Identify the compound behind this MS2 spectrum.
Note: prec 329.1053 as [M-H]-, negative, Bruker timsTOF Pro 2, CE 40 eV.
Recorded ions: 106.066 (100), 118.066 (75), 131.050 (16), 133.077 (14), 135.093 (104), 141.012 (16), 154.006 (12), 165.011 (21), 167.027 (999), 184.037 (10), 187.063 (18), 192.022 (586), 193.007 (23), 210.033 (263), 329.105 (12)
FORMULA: C18H19ClN2O2
SMILES: O=C(C1COc2ccc(Cl)cc2C1)N1CCCC1c1ccc[nH]1
